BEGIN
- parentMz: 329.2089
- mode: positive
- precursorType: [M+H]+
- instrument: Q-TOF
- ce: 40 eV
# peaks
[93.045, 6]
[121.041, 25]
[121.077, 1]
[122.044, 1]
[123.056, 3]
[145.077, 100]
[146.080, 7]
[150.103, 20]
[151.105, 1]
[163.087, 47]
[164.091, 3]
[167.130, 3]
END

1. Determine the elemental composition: C17H24N6O
2. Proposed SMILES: c1(CC)nc2n(n1)CCCC2NC(=O)c1cccnc1NC(C)C
